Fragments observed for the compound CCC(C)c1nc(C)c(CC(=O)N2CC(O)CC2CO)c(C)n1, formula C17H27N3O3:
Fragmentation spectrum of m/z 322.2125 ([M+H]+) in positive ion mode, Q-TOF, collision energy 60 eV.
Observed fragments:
Major (above 30% of base peak): m/z 94.0658 [C6H8N+] / 148.1005 [C9H12N2+] / 149.1081 [C9H13N2+] / 150.1156 [C9H14N2+] / 163.1239 [C10H15N2+] / 177.1397 [C11H17N2+]
Moderate (5-30%): m/z 108.0816 [C7H10N+] / 135.0927 [C8H11N2+] / 147.0924 [C9H11N2+] / 175.0873 [C10H11N2O+] / 176.0948 [C10H12N2O+] / 205.1342 [C12H17N2O+]
